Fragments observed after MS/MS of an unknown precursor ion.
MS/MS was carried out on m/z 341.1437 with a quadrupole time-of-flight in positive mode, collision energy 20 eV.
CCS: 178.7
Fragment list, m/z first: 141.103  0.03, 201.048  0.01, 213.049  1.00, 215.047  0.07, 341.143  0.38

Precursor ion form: [M+H]+. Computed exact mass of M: 340.1358. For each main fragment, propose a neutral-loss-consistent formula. 213.049 C12H9N2S+; 141.103 C7H13N2O+. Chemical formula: C18H20N4OS. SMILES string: NC(=O)C1CCCN(Cc2c(-c3ccccc3)nc3sccn23)C1.
